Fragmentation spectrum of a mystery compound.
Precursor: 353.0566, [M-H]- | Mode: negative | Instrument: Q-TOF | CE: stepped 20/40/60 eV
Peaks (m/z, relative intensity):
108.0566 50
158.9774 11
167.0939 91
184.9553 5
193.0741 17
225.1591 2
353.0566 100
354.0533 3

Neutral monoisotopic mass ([M-H]-): 353.0566 + 1.0073 = 354.0639 Da
Formula: C15H16Cl2N4O2, -3.3 ppm, RDBE 9 (one of 143 candidates at 10 ppm).
Peak-by-peak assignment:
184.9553 C8H3Cl2O-, loss of C7H12N4O
167.0939 C7H11N4O-, loss of C8H4Cl2O
158.9774 C7H5Cl2-, loss of C8H10N4O2
108.0566 C5H6N3-, loss of C10H9Cl2NO2
Fragment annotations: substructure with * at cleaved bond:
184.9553 *C(=O)Cc1cccc(Cl)c1Cl
167.0939 *NCC1CCC(c2ncn[nH]2)O1
158.9774 *Cc1cccc(Cl)c1Cl
108.0566 *CCC(*)c1ncn[nH]1
Here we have 2-(2,3-dichlorophenyl)-N-{[(2R,5S)-5-(1H-1,2,4-triazol-5-yl)oxolan-2-yl]methyl}acetamide, C15H16Cl2N4O2, whose SMILES is O=C(Cc1cccc(Cl)c1Cl)NCC1CCC(c2ncn[nH]2)O1.
